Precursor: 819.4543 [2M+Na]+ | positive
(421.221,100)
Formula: C22H30N4O3
Rdbe: 10
Instrument: Bruker timsTOF Pro 2
Collision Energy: stepped 20/40/60 eV
Ccs: 283.3
